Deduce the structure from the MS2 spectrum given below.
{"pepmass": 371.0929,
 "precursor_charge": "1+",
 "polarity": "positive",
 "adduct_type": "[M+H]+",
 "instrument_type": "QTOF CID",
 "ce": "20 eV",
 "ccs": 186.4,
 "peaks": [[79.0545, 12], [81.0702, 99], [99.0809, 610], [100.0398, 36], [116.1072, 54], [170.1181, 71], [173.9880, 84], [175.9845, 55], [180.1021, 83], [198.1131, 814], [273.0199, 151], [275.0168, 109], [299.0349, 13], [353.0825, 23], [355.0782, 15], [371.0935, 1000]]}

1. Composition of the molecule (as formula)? C17H20Cl2N2O3
2. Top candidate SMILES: C1CCOC1C(C)NC(=O)C1CC(=O)N(c2cc(Cl)cc(Cl)c2)C1
